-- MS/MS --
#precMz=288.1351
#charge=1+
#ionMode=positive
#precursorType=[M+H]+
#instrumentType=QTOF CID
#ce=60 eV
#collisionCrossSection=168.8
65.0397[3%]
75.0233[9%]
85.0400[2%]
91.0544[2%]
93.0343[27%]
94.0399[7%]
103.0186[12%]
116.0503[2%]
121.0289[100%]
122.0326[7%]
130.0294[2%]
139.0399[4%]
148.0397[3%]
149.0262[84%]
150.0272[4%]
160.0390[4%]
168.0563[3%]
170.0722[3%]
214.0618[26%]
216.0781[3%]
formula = C15H17N3O3
smiles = CC(C)Cn1ccnc1NC(=O)c1ccc(C(=O)O)cc1
